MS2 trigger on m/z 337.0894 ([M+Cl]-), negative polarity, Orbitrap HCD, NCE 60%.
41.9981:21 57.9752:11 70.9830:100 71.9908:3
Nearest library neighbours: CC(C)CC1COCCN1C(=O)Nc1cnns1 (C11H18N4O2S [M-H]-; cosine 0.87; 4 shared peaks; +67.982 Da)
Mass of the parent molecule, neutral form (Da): 302.1201
Candidate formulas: C15H18N4OS (-0.4 ppm), C16H24Cl2O (-1.4 ppm), C9H21Cl2FN6 (+3.7 ppm), C12H19FN4O2S (-4.2 ppm), C12H25ClFO3P (-4.6 ppm); 20 CHNOPSFCl formulas within 5 ppm
Predicted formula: C15H18N4OS
Telltale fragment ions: 41.9981 = cyanate
Please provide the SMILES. Cc1ccc(C)c(C2CCCN2C(=O)Nc2cnns2)c1
